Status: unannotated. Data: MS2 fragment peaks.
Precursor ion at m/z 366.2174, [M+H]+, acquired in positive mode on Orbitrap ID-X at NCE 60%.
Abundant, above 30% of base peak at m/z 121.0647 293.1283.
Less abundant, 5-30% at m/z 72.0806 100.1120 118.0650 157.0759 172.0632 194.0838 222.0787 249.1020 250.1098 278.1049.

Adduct [M+H]+ -> M = 366.2174 - 1.0073 = 365.2101 Da
How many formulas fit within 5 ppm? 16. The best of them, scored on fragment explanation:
C12H25F2N9O2 +0.5 ppm, 72%
C22H27N3O2 -0.6 ppm, 100%
C13H29FN7O2P -0.9 ppm, 72%
C15H24FN9O +3.7 ppm, 79%
C19H28FN3O3 -3.7 ppm, 66%
Scoring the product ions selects C22H27N3O2 (mass error -0.6 ppm, RDBE 11).
Formulas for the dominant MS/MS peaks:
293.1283 C18H17N2O2+, loss of diethylamine (C4H11N)
278.1049 C17H14N2O2+, loss of C5H14N
157.0759 C10H9N2+, loss of C12H19NO2
121.0647 C8H9O+, loss of C14H19N3O; methoxybenzyl
100.1120 C6H14N+, loss of C16H14N2O2
Parts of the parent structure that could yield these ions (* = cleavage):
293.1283 *CCn1c(=O)c(Cc2ccc(OC)cc2)nc2ccccc21
278.1049 *Cn1c(=O)c(Cc2ccc(OC)cc2)nc2ccccc21
121.0647 *Cc1ccc(OC)cc1
100.1120 *CCN(CC)CC
Assigned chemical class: Organoheterocyclic compounds > Diazanaphthalenes > Benzodiazines
Top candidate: Caroverine, C22H27N3O2, SMILES CCN(CC)CCn1c(=O)c(Cc2ccc(OC)cc2)nc2ccccc21
